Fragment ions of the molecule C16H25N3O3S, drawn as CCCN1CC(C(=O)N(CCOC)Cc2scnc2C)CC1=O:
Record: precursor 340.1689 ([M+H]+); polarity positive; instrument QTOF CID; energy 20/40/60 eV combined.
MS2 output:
strong (>30%): 112.022 229.155
medium (5-30%): 340.170 269.096 85.011 241.101 241.155
weak (<5%): 158.082 88.076 126.056
CCS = 178.5
